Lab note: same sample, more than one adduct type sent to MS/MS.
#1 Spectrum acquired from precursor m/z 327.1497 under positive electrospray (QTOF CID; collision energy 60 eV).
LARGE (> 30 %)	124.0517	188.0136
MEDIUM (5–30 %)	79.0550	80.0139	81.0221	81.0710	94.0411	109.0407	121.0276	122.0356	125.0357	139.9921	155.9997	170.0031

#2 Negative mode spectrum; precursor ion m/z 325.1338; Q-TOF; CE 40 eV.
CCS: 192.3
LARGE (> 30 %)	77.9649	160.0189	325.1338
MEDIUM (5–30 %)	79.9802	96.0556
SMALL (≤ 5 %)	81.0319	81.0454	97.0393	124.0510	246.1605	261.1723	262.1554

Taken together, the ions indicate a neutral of 326.1424 from 327.1497 as [M+H]+, 326.1411 from 325.1338 as [M-H]-.
Formula: C14H22N4O3S
Fragments: from the [M-H]- precursor, 160.0189 C4H6N3O2S-; 96.0556 C4H6N3-; 81.0454 C4H5N2-; 79.9802 H2NO2S-; 77.9649 NO2S-
Smiles: Cn1ncc(C(=O)NC2CC2C2CCCCC2)c1S(N)(=O)=O
